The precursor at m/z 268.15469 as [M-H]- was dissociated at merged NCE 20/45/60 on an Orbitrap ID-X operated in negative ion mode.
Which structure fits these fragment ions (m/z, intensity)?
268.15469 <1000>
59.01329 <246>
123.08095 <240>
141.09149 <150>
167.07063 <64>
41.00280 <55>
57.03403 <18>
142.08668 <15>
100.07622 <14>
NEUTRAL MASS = 269.1627
PRECURSOR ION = C14H22NO4-
FRAGMENTS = 141.09149 C8H13O2-, 123.08095 C8H11O-, 59.01329 C2H3O2-
DIAGNOSTIC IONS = 59.01329 = acetate or sugar cross-ring ion
FORMULA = C14H23NO4
RDBE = 4
GROUPS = carboxylic acid, amide, morpholine
SMILES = CC1COCCN1C(=O)CC1(CC(=O)O)CCCC1
